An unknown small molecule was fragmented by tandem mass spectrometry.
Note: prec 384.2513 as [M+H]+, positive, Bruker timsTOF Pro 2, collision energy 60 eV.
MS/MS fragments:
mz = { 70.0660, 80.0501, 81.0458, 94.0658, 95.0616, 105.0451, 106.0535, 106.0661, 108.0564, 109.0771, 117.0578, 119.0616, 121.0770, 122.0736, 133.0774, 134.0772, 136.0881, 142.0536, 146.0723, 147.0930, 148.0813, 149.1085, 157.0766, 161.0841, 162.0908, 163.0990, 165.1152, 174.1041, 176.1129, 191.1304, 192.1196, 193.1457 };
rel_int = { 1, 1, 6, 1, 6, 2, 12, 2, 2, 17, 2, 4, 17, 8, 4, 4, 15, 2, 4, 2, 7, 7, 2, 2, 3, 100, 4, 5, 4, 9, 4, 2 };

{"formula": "C20H29N7O", "smiles": "c1cc(C2CCN(C(=O)c3nc(C)c(C)c(N4CCC(N)C4)n3)CC2)nn1C"}
